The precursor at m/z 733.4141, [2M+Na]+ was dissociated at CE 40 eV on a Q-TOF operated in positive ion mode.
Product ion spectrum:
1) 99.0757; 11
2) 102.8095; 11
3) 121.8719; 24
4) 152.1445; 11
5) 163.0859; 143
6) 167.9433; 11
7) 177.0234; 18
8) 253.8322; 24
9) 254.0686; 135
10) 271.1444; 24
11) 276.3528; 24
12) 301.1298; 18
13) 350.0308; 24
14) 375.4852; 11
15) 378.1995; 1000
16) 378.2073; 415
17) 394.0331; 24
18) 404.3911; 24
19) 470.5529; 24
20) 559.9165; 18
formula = C18H25N7O
smiles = CCn1nnc(C)c1C(=O)N1CC(c2nc(C3CC3)n[nH]2)C(C2CC2)C1
